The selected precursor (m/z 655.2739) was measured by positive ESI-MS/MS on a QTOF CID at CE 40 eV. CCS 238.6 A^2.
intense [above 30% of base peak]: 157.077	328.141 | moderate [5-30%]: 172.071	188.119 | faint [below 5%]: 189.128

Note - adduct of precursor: [2M+H]+. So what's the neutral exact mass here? 327.1331. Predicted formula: C16H17N5O3. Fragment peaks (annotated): 328.141 C16H18N5O3+, 188.119 C11H14N3+, 172.071 C6H10N3O3+, 157.077 C10H9N2+. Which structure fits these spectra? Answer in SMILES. O=C1CNC(=O)N1CC(=O)N(C)Cc1cc(-c2ccccc2)[nH]n1.
